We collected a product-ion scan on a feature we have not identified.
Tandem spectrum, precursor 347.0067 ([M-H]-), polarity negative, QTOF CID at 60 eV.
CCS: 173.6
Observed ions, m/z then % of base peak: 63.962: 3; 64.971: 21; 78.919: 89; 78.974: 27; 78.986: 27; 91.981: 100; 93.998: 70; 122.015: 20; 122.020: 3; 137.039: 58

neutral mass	348.0143
precursor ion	C12H16BrN2O3S-
fragments	137.039 C3H9N2O2S-, 93.998 CH4NO2S-, 91.981 CH2NO2S-, 78.974 HNO2S-, 78.919 Br-
diagnostic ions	78.919 = bromide
formula	C12H17BrN2O3S
rdbe	5
groups	amide; sulfonamide; benzene ring; aryl bromide
smiles	Cc1ccc(CC(=O)NCCNS(C)(=O)=O)cc1Br
name	2-(3-bromo-4-methylphenyl)-N-(2-methanesulfonamidoethyl)acetamide
